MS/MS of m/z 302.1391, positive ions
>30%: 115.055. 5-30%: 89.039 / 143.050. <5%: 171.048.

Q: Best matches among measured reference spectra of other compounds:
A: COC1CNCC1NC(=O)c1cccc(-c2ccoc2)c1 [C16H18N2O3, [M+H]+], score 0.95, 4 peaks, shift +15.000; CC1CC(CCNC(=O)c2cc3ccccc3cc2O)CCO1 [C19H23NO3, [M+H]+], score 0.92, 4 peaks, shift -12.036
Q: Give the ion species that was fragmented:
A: [M+H]+
Q: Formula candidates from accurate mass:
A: C8H21FN5O4P (+1.0 ppm), C17H19NO4 (+1.4 ppm), C12H22F3NO2S (-1.7 ppm), C11H21F2NO6 (-6.2 ppm); 32 CHNOPSFCl formulas within 10 ppm
Q: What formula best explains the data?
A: C17H19NO4
Q: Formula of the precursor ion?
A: C17H20NO4+
Q: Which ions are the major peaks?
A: 143.050 C10H7O+; 115.055 C9H7+; 89.039 C7H5+
Q: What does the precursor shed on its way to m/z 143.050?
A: C7H13NO3
Q: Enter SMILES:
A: COC1CC(CO)N(C(=O)c2cccc(-c3ccoc3)c2)C1
Q: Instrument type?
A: Bruker timsTOF Pro 2
Q: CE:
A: 60 eV
Q: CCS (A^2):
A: 173.6
